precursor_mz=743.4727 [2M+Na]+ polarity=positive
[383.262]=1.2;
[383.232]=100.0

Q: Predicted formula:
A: C21H32N2O3
Q: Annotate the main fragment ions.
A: 383.232 C21H32N2NaO3+
Q: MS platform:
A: Bruker timsTOF Pro 2
Q: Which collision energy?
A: 60 eV
Q: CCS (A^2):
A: 276.7
